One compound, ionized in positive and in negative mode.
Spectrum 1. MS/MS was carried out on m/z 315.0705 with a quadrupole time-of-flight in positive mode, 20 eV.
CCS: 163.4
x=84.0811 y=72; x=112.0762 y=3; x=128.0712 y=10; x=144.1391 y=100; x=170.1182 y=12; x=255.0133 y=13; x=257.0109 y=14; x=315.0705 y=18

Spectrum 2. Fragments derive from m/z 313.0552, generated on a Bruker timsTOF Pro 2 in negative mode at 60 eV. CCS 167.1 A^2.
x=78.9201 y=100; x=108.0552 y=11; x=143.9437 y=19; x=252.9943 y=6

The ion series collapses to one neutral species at 314.0632 from 315.0705 as [M+H]+; 314.0625 from 313.0552 as [M-H]-.
FORMULA: C13H19BrN2O2
FRAGMENTS: from the [M+H]+ precursor, 255.0133 C10H12BrN2O+, 170.1182 C9H16NO2+, 144.1391 C8H18NO+, 128.0712 C6H10NO2+, 84.0811 C5H10N+
SMILES: CCCOC1CCCN(C(=O)c2cc(Br)c[nH]2)C1
